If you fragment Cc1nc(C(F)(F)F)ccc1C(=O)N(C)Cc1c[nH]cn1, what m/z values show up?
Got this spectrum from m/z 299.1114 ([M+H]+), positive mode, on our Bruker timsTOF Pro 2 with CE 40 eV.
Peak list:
81.045 (100), 188.032 (31), 160.037 (20), 219.074 (17), 199.067 (3), 168.025 (2)
CCS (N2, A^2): 172.1
